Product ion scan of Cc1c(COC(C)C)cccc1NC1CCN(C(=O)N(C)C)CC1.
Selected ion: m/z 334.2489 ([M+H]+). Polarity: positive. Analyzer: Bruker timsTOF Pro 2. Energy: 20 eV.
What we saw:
334.2499 (25, C19H32N3O2+), 289.1914 (11, C17H25N2O2+), 274.1920 (61, C16H24N3O+), 261.1600 (9, C15H21N2O2+), 231.1487 (5, C14H19N2O+), 229.1346 (18, C14H17N2O+), 186.1272 (3, C13H16N+), 168.1030 (7), 160.1130 (100, C11H14N+), 155.1189 (78, C8H15N2O+), 153.1030 (8, C8H13N2O+), 126.0557 (3), 110.0610 (32, C6H8NO+), 101.0717 (14, C4H9N2O+), 72.0447 (11, C3H6NO+)
CCS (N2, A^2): 187.1
